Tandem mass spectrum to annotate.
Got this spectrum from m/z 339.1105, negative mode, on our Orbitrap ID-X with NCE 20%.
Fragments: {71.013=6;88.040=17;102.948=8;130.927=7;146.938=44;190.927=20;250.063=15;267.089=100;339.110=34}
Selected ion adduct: [M-H]-. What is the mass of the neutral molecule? 340.1190. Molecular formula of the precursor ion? C16H20ClN2O4-. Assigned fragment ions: 267.089 C13H16ClN2O2-; 250.063 C13H13ClNO2-. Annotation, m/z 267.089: C13H16ClN2O2-. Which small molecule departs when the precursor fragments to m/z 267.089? C3H4O2. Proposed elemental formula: C16H21ClN2O4. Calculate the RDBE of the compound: 7. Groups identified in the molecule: carboxylic acid; amide; benzene ring; aryl chloride. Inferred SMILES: CC(C)CC(NC(=O)c1ccc(Cl)cc1)C(=O)NCCC(=O)O.
